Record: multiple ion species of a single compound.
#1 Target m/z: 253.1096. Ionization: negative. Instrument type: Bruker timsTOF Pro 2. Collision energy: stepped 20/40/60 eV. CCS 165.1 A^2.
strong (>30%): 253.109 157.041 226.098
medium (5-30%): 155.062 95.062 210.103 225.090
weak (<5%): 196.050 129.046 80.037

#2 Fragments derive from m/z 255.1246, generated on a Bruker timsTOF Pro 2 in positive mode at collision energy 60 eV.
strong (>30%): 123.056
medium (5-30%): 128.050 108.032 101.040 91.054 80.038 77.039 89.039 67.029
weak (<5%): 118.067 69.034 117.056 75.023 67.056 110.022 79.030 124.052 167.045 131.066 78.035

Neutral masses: 254.1169 from 253.1096 as [M-H]-; 254.1173 from 255.1246 as [M+H]+.
Q: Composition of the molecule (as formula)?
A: C14H14N4O
Q: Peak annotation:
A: from the [M+H]+ precursor, 123.056 C6H7N2O+; 108.032 C5H4N2O+; 101.040 C8H5+; 91.054 C7H7+; 80.038 C4H4N2+
Q: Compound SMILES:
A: [nH]1nc(CC)cc1C(=O)Nc1ccc(CC#N)cc1
